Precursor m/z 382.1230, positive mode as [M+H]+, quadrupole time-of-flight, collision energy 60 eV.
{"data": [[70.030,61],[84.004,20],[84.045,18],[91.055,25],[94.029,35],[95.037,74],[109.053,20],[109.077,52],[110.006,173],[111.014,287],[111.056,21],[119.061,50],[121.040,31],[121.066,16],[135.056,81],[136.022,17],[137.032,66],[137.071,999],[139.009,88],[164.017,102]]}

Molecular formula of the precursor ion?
C20H20N3O3S+
Fragment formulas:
137.071 C7H9N2O+; 111.014 C5H5NS+; 110.006 C5H4NS+
m/z 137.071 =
C7H9N2O+
Composition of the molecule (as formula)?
C20H19N3O3S
Rings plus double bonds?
13
Which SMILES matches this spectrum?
Cc1ccc(OCc2nc(CC(=O)N3CCOc4ccncc43)cs2)cc1
